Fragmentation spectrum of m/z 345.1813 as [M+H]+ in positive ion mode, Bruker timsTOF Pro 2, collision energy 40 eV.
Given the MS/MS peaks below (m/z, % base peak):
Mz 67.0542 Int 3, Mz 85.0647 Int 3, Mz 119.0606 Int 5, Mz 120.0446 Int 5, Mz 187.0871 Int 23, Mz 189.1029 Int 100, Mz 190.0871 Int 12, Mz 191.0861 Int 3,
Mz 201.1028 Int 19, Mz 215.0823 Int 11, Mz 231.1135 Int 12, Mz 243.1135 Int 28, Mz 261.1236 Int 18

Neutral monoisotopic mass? 344.1736
Can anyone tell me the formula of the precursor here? C19H25N2O4+
Annotate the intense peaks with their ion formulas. 243.1135 C14H15N2O2+; 189.1029 C11H13N2O+; 187.0871 C11H11N2O+
Fragment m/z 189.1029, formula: C11H13N2O+
What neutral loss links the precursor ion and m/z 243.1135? C5H10O2
What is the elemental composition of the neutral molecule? C19H24N2O4
Unsaturation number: 9
Structural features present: amide, benzene ring
Q: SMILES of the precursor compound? Cc1nc(-c2ccc(NC(=O)CCOC3CCOCC3)cc2)oc1C
